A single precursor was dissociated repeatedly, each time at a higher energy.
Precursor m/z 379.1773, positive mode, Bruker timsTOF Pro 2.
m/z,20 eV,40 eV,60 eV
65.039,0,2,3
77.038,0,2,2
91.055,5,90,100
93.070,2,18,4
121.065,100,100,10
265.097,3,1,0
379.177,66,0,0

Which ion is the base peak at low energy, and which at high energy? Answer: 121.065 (C8H9O+) and 91.055 (C7H7+), respectively.
adduct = [M+H]+
fragments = 121.065 C8H9O+, 93.070 C7H9+, 91.055 C7H7+
formula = C21H22N4O3
smiles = COc1ccccc1Cn1cnc2cc(C(=O)N3CC(C)(C(N)=O)C3)ccc21
